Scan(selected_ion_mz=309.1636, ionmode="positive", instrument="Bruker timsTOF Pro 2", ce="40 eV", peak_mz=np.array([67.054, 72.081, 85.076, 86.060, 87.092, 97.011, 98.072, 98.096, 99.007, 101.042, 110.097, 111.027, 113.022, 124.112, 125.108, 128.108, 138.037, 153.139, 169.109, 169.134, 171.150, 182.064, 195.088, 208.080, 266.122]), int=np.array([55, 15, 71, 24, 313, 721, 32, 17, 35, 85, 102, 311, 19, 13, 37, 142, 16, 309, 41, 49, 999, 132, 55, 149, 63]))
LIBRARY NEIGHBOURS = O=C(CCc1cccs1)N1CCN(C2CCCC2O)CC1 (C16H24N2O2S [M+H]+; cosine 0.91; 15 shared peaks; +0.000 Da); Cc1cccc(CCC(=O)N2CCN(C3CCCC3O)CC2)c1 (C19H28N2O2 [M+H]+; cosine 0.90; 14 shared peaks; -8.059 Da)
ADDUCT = [M+H]+
NEUTRAL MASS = 308.1558
FORMULA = C16H24N2O2S
FRAGMENTS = 208.080 C11H14NOS+, 182.064 C9H12NOS+, 171.150 C9H19N2O+, 153.139 C9H17N2+, 128.108 C7H14NO+, 111.027 C6H7S+, 97.011 C5H5S+, 87.092 C4H11N2+
SMILES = O=C(CCc1ccsc1)N1CCN(C2CCCC2O)CC1
